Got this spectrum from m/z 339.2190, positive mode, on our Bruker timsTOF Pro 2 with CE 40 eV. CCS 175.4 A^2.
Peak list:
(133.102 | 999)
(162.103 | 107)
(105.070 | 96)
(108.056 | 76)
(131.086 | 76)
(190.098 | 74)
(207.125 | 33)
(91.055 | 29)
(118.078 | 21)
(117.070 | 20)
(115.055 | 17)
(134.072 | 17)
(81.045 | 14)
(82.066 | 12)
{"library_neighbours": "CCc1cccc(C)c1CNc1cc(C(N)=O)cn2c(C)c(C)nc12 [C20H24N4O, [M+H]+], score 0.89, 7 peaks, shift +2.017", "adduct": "[M+H]+", "candidate_formulas": "C17H27FN4O2 (-0.2 ppm), C20H26N4O (+3.1 ppm), C10H24F2N10O (+4.3 ppm), C19H30O5 (+7.1 ppm); 23 CHNOPSFCl formulas within 10 ppm", "formula": "C20H26N4O", "smiles": "Cc1cc(C)cc(C(C)NC(=O)C2CCN(c3cnccn3)CC2)c1"}
